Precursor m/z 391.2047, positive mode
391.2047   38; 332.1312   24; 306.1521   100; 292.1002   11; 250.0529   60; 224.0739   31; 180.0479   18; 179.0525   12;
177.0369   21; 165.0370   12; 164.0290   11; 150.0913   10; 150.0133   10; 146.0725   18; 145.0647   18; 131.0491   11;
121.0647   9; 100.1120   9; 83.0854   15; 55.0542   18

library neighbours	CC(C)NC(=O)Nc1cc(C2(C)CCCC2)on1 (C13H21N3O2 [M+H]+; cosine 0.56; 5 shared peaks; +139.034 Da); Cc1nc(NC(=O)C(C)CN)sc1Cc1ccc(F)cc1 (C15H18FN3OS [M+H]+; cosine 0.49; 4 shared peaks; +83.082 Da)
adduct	[M+H]+
formula	C21H30N2O3S
fragments	306.1521 C17H24NO2S+, 250.0529 C12H12NO3S+, 224.0739 C11H14NO2S+
smiles	COc1ccccc1C1C(C(=O)NC(C)C)SCC(=O)N1C1CCCCC1
instrument	Orbitrap ID-X
collision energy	stepped or merged NCE 15/20/60
